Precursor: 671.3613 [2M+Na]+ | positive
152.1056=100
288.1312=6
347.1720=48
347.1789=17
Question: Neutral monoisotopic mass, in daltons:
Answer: 324.1849
Question: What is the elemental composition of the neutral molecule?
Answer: C17H25FN2O3
Question: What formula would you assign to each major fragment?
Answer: 152.1056 C7H15NNaO+
Question: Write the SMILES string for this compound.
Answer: COc1cc(CCNC(=O)N2CCCC2C(C)(C)O)ccc1F
Question: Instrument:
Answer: Bruker timsTOF Pro 2
Question: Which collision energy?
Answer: 60 eV
Question: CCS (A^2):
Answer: 242.7
